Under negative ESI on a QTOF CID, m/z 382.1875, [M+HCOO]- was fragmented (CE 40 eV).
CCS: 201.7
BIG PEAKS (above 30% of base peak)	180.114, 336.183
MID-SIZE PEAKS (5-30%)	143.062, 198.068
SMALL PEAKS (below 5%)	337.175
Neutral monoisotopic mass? 337.1903. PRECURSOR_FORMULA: C20H24N5O3-. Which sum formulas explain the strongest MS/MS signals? 336.183 C19H22N5O-; 198.068 C11H8N3O-; 180.114 C9H14N3O-; 143.062 C9H7N2-. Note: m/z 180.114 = C9H14N3O-. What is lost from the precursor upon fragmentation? CH2O2 (formic acid from the adduct) to 336.183. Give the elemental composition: C19H23N5O. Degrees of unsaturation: 11. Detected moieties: amide; benzene ring; pyrazole. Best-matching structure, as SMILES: c1cc(-c2ccn[nH]2)ccc1CNC(=O)c1cn(CC)nc1C(C)C. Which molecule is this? 1-ethyl-3-(propan-2-yl)-N-{[4-(1H-pyrazol-5-yl)phenyl]methyl}-1H-pyrazole-4-carboxamide.
